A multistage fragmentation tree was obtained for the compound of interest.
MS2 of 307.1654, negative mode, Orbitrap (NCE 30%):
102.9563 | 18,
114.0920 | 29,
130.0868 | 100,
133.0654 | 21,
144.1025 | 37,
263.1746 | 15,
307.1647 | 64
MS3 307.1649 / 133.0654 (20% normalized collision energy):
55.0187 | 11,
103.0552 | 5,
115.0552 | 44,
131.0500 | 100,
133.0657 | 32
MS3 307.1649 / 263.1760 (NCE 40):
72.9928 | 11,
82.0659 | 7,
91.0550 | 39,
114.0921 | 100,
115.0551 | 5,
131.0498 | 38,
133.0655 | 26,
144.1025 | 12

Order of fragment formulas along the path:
C16H23N2O4-, minus C7H14N2O3 gives C9H9O-
C16H23N2O4-, minus CO2 gives C15H23N2O2-
Which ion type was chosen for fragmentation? [M-H]-. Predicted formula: C16H24N2O4. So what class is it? Organic acids and derivatives > Peptidomimetics > Hybrid peptides. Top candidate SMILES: CC(C)CC(NC(=O)C(O)C(N)Cc1ccccc1)C(=O)O. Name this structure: Bestatin. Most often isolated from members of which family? Streptomycetaceae.
